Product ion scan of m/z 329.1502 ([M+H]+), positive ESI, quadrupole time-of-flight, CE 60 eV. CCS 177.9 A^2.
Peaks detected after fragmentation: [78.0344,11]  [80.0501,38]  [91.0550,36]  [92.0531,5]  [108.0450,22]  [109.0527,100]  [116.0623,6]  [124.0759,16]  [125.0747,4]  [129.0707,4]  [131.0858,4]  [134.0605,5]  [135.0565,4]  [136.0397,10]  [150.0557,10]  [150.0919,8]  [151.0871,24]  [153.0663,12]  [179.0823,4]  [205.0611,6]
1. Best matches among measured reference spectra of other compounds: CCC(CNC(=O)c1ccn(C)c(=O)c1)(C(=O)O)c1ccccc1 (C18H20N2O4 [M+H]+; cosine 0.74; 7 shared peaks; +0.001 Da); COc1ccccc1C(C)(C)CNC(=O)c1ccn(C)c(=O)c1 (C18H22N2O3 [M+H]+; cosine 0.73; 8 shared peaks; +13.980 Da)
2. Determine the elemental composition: C18H20N2O4
3. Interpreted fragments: 109.0527 C6H7NO+; 91.0550 C7H7+; 80.0501 C5H6N+
4. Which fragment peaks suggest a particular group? 91.0550 = benzyl/tropylium
5. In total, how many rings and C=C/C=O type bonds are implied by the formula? 10
6. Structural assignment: N(C(=O)c1ccn(C)c(=O)c1)C(C)C(Cc1ccccc1)C(=O)O
